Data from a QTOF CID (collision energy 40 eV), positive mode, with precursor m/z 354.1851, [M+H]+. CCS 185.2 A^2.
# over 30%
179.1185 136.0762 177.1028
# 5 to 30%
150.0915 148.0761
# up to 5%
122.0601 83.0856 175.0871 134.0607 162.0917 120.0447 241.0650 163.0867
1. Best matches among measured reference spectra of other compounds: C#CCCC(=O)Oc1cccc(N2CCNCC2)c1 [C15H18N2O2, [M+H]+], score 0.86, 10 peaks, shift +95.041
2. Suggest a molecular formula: C17H27N3O3S
3. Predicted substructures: phenol, aniline nitrogen, sulfonamide, benzene ring, piperazine
4. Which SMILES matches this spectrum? CN(C1CCCCC1)S(=O)(=O)N1CCN(c2cccc(O)c2)CC1
5. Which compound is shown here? N-cyclohexyl-4-(3-hydroxyphenyl)-N-methylpiperazine-1-sulfonamide
